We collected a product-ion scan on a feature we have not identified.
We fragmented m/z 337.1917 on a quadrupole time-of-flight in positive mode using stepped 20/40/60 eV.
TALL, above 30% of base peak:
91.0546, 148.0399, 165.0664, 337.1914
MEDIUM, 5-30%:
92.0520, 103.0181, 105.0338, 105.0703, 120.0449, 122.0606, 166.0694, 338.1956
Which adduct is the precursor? [M+H]+. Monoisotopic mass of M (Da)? 336.1838. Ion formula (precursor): C21H25N2O2+. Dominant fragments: 165.0664 C8H9N2O2+, 148.0399 C8H6NO2+, 122.0606 C7H8NO+, 105.0703 C8H9+, 91.0546 C7H7+. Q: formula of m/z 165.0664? C8H9N2O2+. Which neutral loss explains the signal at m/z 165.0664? C13H16. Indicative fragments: 105.0338 = benzoyl. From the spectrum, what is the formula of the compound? C21H24N2O2. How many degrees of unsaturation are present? 11. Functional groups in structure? amide, benzene ring. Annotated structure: NC(=O)c1cccc(C(=O)NCC2(c3ccccc3)CCCCC2)c1.
